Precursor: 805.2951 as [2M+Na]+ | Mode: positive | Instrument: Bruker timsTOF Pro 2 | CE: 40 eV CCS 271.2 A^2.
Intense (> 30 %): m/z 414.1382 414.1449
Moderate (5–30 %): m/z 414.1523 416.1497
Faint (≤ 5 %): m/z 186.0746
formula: C22H21N3O4
